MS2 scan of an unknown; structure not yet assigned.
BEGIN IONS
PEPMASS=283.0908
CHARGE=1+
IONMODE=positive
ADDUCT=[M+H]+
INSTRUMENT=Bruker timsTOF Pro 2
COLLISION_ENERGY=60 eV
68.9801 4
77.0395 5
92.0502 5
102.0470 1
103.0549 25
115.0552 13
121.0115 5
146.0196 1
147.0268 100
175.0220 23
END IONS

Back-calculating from [M+H]+, 283.0908 - 1.0073 yields a neutral mass of 282.0835 Da.
10 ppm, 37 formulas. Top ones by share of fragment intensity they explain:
C16H14N2OS +3.0 ppm, 100%
C9H11FN8S +8.4 ppm, 100%
C13H18N2OS2 -9.0 ppm, 100%
Candidates C16H14N2OS and C9H11FN8S share identical fragment coverage; final call C16H14N2OS (+3.0 ppm, RDBE 11).
My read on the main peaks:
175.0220 C10H7OS+, loss of C6H8N2
147.0268 C9H7S+, loss of C7H8N2O
92.0502 C6H6N+, loss of C10H9NOS
77.0395 C6H5+, loss of C10H10N2OS; phenyl
Observed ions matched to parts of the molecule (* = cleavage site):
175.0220 *C(=O)c1sc2ccccc2c1C
147.0268 *c1sc2ccccc2c1C
92.0502 *c1ncccc1C
Final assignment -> 3-methyl-N-(3-methylpyridin-2-yl)-1-benzothiophene-2-carboxamide, C16H14N2OS, n1cccc(C)c1NC(=O)c1sc2ccccc2c1C
